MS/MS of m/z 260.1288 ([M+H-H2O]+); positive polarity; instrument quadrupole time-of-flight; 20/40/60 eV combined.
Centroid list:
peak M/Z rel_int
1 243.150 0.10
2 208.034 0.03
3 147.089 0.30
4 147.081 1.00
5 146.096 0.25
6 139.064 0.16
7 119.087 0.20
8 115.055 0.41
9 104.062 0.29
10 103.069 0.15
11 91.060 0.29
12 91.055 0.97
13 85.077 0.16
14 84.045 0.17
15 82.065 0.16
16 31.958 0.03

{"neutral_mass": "277.1314", "precursor_ion": "C15H18NO3+", "fragments": "147.081 C10H11O+, 115.055 C9H7+, 91.055 C7H7+", "formula": "C15H19NO4", "rdbe": "7", "groups": "carboxylic acid; amide; benzene ring", "smiles": "O(CC(=O)NC1CC(C(=O)O)C1)c1cc(C)ccc1C"}
